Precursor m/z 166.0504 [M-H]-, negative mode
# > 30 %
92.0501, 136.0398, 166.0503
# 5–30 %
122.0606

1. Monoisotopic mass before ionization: 167.0582
2. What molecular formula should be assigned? C8H9NO3
3. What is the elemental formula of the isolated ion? C8H8NO3-
4. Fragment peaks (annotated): 136.0398 C7H6NO2-, 122.0606 C7H8NO-, 92.0501 C6H6N-
5. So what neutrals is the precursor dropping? CH2O (formaldehyde) to 136.0398, CO2 (carbon dioxide) to 122.0606
6. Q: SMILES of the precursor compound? O=C(O)c1cc2c([nH]1)CCOC2
7. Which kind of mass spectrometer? Orbitrap ID-X
8. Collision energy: NCE 20
